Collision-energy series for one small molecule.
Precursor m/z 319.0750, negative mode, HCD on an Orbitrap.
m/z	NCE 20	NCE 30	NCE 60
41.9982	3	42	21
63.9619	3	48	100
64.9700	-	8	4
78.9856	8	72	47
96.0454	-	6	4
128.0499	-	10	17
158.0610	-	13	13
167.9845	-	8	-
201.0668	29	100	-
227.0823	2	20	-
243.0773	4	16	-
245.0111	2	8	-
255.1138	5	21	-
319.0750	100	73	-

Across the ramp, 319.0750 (C15H15N2O4S-) is the base peak at the low end and 63.9619 (O2S-) at the high end.
{"adduct": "[M-H]-", "fragments": "255.1138 C15H15N2O2-; 227.0823 C13H11N2O2-; 201.0668 C11H9N2O2-; 158.0610 C10H8NO-; 128.0499 C9H6N-; 78.9856 CH3O2S-; 63.9619 O2S-; 41.9982 CNO-", "formula": "C15H16N2O4S", "smiles": "c1cc(C(=O)NC2CCS(=O)(=O)C2)c2cc(OC)ccc2n1"}
